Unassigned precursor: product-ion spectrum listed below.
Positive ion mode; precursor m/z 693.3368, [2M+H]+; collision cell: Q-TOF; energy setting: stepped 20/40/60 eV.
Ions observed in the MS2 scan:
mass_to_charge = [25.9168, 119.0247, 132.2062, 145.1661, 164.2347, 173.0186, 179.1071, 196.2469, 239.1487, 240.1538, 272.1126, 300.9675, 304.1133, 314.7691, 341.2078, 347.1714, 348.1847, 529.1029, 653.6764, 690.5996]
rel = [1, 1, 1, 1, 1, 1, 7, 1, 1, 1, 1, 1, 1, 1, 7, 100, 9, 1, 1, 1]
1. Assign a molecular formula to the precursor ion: C34H45N8O8+
2. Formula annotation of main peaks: 347.1714 C17H23N4O4+, 179.1071 C11H15O2+
3. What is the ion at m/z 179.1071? C11H15O2+
4. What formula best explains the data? C17H22N4O4
5. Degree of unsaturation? 9
6. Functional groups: methoxy; urea; benzene ring; pyrimidine
7. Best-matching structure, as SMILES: CCOc1ccc(C(COC)NC(=O)Nc2cncnc2OC)cc1
